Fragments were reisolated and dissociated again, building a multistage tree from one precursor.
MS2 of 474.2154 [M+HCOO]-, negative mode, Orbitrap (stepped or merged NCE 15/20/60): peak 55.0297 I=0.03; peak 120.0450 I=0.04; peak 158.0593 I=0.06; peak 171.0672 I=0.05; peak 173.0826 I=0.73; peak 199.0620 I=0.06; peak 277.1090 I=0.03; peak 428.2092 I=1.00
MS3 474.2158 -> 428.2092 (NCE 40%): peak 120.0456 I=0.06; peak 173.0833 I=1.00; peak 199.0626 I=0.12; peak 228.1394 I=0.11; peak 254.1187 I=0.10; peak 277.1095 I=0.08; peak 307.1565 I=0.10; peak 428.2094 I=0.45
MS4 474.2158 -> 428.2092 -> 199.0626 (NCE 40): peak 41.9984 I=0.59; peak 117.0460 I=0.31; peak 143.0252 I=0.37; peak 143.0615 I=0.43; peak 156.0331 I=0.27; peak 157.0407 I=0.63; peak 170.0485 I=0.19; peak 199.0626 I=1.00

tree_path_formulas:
C26H28N5O4- -(CH2O2)-> C25H26N5O2- -(C15H19NO)-> C10H7N4O-
Formula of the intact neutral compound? C25H27N5O2
Deduced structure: Cn1cnnc1-c1cccc(NC(=O)C2CC3CCCCC3N2C(=O)c2ccccc2)c1
